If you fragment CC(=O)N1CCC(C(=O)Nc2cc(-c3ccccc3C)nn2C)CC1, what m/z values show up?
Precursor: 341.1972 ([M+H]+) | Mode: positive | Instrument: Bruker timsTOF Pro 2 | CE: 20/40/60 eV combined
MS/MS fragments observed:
84.081 0.09 / 112.076 0.14 / 126.092 0.04 / 130.066 0.03 / 132.078 0.03 / 173.095 0.04 / 188.119 0.58 / 341.198 1.00
